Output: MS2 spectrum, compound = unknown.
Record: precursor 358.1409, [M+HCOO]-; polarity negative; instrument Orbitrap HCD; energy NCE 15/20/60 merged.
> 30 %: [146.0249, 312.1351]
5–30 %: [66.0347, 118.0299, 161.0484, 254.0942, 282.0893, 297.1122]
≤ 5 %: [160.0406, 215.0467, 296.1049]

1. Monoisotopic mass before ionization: 313.1426
2. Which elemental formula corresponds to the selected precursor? C18H20N3O5-
3. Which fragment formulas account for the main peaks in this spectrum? 312.1351 C17H18N3O3-; 282.0893 C15H12N3O3-; 254.0942 C14H12N3O2-
4. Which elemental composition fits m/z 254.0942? C14H12N3O2-
5. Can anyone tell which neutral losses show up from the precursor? CH2O2 (formic acid from the adduct) to 312.1351
6. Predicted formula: C17H19N3O3
7. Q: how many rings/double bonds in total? 10
8. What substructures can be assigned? amide; methoxy; benzene ring; indole
9. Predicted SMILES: COc1cc2cc(C(=O)NCCn3cccc3)[nH]c2cc1OC
